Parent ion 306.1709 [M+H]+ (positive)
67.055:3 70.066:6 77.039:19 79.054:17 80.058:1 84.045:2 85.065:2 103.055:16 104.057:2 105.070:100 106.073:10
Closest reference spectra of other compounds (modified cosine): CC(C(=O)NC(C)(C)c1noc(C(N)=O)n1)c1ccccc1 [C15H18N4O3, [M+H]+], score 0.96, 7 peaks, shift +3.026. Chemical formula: C17H23NO4. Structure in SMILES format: Cc1ccccc1CC(=O)N(CCC(=O)O)C1CCOCC1. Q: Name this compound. 3-[2-(2-methylphenyl)-N-(oxan-4-yl)acetamido]propanoic acid. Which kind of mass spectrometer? Bruker timsTOF Pro 2. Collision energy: 60 eV. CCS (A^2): 168.5.
